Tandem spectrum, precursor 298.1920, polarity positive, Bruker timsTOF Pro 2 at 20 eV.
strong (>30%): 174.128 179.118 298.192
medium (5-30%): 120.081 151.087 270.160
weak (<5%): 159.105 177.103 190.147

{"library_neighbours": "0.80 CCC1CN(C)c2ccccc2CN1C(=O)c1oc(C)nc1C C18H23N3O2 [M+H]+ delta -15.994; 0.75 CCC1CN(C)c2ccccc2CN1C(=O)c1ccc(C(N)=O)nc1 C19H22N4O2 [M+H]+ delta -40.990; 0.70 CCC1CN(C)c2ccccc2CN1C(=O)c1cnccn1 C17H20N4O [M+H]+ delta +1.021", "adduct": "[M+H]+", "candidate_formulas": "C15H24FN3O2 (-1.8 ppm), C18H23N3O (+2.1 ppm), C17H28ClNO (-4.1 ppm), C12H25F2N3O3 (-5.6 ppm); 15 CHNOPSFCl formulas within 10 ppm", "formula": "C18H23N3O", "neutral_losses": "C2H4 (ethylene) to 270.160", "name": "1-(3-ethyl-1-methyl-2,3,4,5-tetrahydro-1H-1,4-benzodiazepine-4-carbonyl)cyclobutane-1-carbonitrile", "smiles": "CCC1CN(C)c2ccccc2CN1C(=O)C1(C#N)CCC1"}
